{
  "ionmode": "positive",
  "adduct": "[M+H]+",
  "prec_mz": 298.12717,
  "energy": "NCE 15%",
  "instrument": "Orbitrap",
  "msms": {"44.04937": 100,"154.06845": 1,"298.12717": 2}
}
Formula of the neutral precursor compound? C18H19NOS. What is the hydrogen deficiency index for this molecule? 10. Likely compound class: Naphthalenes. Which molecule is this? duloxetine. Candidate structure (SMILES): CNCCC(Oc1cccc2ccccc12)c1cccs1.
